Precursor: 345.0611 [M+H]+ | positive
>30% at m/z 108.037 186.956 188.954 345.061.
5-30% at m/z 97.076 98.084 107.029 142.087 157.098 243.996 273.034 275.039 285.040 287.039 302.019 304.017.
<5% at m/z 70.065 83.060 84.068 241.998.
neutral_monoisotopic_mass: 344.0536
Write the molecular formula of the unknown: C14H18BrFN2O2
Parent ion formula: C14H19BrFN2O2+
Proper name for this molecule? 1-{4-[(3-bromo-5-fluorophenyl)methyl]piperazin-1-yl}-2-methoxyethan-1-one
Which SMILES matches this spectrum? COCC(=O)N1CCN(Cc2cc(F)cc(Br)c2)CC1
MS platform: Bruker timsTOF Pro 2
Energy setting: 20/40/60 eV combined
CCS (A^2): 174.0
